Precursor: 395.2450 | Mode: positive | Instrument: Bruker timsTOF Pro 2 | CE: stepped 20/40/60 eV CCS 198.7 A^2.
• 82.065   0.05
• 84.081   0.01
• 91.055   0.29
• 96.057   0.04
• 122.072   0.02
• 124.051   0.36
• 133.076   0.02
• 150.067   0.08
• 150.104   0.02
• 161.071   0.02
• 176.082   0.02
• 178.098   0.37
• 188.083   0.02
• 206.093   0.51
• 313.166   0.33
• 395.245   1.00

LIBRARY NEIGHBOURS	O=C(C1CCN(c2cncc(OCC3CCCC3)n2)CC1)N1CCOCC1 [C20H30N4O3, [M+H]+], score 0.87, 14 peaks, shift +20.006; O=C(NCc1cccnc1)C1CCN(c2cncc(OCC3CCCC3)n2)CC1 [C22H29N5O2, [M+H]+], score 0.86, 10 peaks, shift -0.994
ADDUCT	[M+H]+
FORMULA	C23H30N4O2
DIAGNOSTIC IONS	91.055 = benzyl/tropylium
SMILES	O=C(NCc1ccccc1)C1CCN(c2cncc(OCC3CCCC3)n2)CC1
NAME	N-benzyl-1-[6-(cyclopentylmethoxy)pyrazin-2-yl]piperidine-4-carboxamide
